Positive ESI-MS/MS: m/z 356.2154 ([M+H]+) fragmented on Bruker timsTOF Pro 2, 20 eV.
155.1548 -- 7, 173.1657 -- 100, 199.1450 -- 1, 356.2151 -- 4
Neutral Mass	355.2071
Candidate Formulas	C11H27F2N9S (+0.9 ppm), C13H33N5O2S2 (+1.6 ppm), C18H27F2N3O2 (+2.8 ppm), C23H30ClN (+4.1 ppm), C21H26FN3O (+6.0 ppm); 33 CHNOPSFCl formulas within 10 ppm
Formula	C18H27F2N3O2
Fragments	173.1657 C9H21N2O+; 155.1548 C9H19N2+
Smiles	CC1CN(CC(C)(C)O)CCN1C(=O)NCCc1cc(F)ccc1F
